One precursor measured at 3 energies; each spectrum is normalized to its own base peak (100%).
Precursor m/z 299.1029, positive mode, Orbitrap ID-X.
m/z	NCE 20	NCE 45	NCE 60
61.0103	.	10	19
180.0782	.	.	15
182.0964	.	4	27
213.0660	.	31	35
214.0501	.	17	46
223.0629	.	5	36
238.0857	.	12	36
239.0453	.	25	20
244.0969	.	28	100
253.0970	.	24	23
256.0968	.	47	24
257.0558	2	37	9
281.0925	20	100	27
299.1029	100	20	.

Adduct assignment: [M+H]+
Which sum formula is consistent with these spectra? C16H14N2O4
What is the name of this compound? amlexanox
Which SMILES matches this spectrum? CC(C)c1ccc2oc3nc(N)c(C(=O)O)cc3c(=O)c2c1
